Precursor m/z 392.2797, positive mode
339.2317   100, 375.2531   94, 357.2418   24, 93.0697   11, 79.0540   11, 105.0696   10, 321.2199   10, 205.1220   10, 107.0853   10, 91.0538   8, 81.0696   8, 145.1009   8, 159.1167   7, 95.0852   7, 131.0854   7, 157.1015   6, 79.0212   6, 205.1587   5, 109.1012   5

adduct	[M+NH4]+
formula	C23H34O4
neutral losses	H3N (ammonia from the adduct) to 375.2531
class	Steroids and steroid derivatives / Steroid lactones
np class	Terpenoids; Steroids
smiles	CC12CCC(O)CC1CCC1C2CCC2(C)C(C3=CC(=O)OC3)CCC12O
name	Uzarigenin
instrument	Orbitrap ID-X
collision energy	NCE 15/20/60 merged
